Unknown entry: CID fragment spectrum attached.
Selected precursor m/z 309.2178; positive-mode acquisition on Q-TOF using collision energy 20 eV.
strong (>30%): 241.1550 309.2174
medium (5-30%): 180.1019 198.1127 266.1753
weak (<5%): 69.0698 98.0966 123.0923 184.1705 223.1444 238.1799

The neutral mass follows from [M+H]+ as 309.2178 - 1.0073 = 308.2105 Da.
There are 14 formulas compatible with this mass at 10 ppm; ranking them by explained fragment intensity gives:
C17H28N2O3 +1.7 ppm, 97%
C15H30F2N2S +2.4 ppm, 90%
C10H28N8OS -0.5 ppm, 79%
C11H29N6O2P +5.1 ppm, 7%
C12H29ClN6O +4.5 ppm, 6%
m/z 180.1019 -> C10H14NO2+ (from C17H28N2O3); no match within C15H30F2N2S.
Fragment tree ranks C17H28N2O3 first (+1.7 ppm, RDBE 5).
MS2 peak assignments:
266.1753 C15H24NO3+, loss of C2H5N
241.1550 C12H21N2O3+, loss of C5H8
223.1444 C12H19N2O2+, loss of C5H10O
198.1127 C10H16NO3+, loss of C7H13N
180.1019 C10H14NO2+, loss of C7H15NO
Cleavage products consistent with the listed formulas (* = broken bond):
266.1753 *C(=O)CC(*)C(=O)N1CCC(COC2CCCC2)CC1
241.1550 *OCC1CCN(C(=O)C2CC(=O)N(C)C2)CC1
223.1444 *CC1CCN(C(=O)C2CC(=O)N(C)C2)CC1
Identified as 4-{4-[(cyclopentyloxy)methyl]piperidine-1-carbonyl}-1-methylpyrrolidin-2-one (C17H28N2O3); SMILES: CN1CC(C(=O)N2CCC(COC3CCCC3)CC2)CC1=O
